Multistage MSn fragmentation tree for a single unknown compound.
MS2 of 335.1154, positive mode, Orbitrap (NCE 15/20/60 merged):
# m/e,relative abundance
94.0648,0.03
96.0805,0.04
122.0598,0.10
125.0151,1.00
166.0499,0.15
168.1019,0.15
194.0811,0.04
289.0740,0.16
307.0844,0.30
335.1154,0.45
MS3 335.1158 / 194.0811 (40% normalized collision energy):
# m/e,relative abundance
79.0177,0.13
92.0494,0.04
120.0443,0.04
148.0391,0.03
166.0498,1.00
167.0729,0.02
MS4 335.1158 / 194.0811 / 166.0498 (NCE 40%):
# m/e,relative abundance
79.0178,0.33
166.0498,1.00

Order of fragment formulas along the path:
C17H20ClN2O3+, minus C7H8ClN gives C10H12NO3+, minus C2H4 gives C8H8NO3+
1. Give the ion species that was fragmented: [M+H]+
2. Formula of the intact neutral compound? C17H19ClN2O3
3. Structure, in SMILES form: CCOC(=O)c1[nH]c(C)c(C(=O)NCc2cccc(Cl)c2)c1C
